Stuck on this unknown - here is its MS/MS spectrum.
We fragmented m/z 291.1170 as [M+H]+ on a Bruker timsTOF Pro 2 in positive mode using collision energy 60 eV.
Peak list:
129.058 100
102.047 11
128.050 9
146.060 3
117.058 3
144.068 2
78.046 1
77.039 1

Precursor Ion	C15H19N2O2S+
Formula	C15H18N2O2S
Smiles	CC(C1CC1)N(C)S(=O)(=O)c1cccc2ccncc12
